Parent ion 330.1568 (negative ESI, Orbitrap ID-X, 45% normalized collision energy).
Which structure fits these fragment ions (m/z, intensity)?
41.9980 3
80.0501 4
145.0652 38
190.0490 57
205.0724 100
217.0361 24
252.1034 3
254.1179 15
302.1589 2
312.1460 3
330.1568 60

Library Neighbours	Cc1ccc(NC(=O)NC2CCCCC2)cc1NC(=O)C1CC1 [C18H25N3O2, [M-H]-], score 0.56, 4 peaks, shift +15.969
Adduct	[M-H]-
Candidate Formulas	C12H26FNO8 (-0.5 ppm), C16H21N5O3 (-1.1 ppm), C12H25F3N3O2P (+1.3 ppm), C13H27F2NO4S (+3.6 ppm), C13H22FN5O4 (-4.5 ppm); 19 CHNOPSFCl formulas within 5 ppm
Formula	C16H21N5O3
Fragments	217.0361 C9H5N4O3-; 205.0724 C9H9N4O2-; 190.0490 C8H6N4O2-
Smiles	Cn1c(=O)c2cc(NC(=O)CCC3CCNC3)cnc2n(C)c1=O
Name	N-{1,3-dimethyl-2,4-dioxo-1H,2H,3H,4H-pyrido[2,3-d]pyrimidin-6-yl}-3-(pyrrolidin-3-yl)propanamide
